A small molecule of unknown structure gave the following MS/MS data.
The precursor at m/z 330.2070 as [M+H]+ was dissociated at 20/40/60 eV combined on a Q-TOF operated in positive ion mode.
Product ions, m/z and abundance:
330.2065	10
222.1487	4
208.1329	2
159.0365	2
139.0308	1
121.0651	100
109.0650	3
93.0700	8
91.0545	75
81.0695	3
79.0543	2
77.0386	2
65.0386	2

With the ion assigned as [M+H]+, the free molecule has mass 330.2070 - 1.0073 = 329.1997.
My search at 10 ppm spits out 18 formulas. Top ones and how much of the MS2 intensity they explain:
C20H27NO3 +1.9 ppm, 98%
C15H28ClN5O +4.5 ppm, 99%
C14H28N5O2P +5.0 ppm, 99%
C13H24FN7O2 +6.6 ppm, 99%
C15H25F2N5O -9.1 ppm, 100%
Coverage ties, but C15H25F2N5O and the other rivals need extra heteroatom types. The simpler C20H27NO3 is right (+1.9 ppm; RDBE 8).
With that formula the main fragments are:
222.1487 C13H20NO2+, loss of C7H8O
121.0651 C8H9O+, loss of C12H19NO2
109.0650 C7H9O+, loss of C13H19NO2
93.0700 C7H9+, loss of C13H19NO3
91.0545 C7H7+, loss of C13H21NO3; benzyl/tropylium
Fragment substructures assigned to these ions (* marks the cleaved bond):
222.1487 *CN(CC1CCCO1)C(=O)C1C2CCCC21
121.0651 *Cc1ccccc1OC
109.0650 *C(=O)C1C2CCCC21
93.0700 *Cc1ccccc1*
We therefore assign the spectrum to c1cccc(CN(CC2CCCO2)C(=O)C2C3CCCC32)c1OC, a compound of formula C20H27NO3.
